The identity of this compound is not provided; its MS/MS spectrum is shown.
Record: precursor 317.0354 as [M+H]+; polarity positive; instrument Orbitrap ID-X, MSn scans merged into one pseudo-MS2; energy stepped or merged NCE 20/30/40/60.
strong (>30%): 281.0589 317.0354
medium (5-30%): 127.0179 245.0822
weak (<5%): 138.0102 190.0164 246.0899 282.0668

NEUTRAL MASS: 316.0283
PRECURSOR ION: C15H11Cl2N4+
FORMULA: C15H10Cl2N4
RDBE: 12
SMILES: Clc1cccc(Nc2nccc(-c3ccnc(Cl)c3)n2)c1
